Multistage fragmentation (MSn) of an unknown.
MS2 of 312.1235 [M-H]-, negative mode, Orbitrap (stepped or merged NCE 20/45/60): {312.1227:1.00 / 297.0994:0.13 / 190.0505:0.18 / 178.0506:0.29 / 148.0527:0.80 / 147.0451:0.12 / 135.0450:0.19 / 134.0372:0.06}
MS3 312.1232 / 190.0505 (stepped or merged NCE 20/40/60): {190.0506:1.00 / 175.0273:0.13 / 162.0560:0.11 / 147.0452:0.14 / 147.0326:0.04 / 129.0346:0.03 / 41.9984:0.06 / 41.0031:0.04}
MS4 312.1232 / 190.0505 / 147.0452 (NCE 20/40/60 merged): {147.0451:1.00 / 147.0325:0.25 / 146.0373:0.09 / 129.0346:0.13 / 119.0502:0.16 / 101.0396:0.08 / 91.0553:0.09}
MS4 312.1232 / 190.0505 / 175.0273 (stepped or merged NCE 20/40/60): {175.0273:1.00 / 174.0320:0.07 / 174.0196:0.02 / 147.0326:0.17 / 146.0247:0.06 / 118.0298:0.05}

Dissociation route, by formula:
C18H18NO4-, minus C8H10O gives C10H8NO3-, minus CHNO gives C9H7O2-
C18H18NO4-, minus C8H10O gives C10H8NO3-, minus CH3 gives C9H5NO3-
formula	C18H19NO4
name	N-trans-Feruloyltyramine
smiles	COc1cc(C=CC(=O)NCCc2ccc(O)cc2)ccc1O
reported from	Piper nigrum, Tinospora crispa, Capsicum annuum, among others
